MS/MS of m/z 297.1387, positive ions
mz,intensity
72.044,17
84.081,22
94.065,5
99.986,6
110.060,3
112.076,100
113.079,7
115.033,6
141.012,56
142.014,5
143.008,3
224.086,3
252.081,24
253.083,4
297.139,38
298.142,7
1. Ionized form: [M+H]+
2. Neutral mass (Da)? 296.1307
3. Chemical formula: C13H20N4O2S
4. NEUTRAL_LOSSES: C2H7N (dimethylamine or ethylamine) to 252.081
5. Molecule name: N1,N1-dimethyl-N4-(3-methyl-1,2-thiazol-5-yl)piperidine-1,4-dicarboxamide
6. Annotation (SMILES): Cc1cc(NC(=O)C2CCN(C(=O)N(C)C)CC2)sn1
7. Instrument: Bruker timsTOF Pro 2
8. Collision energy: stepped 20/40/60 eV
9. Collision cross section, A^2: 165.9
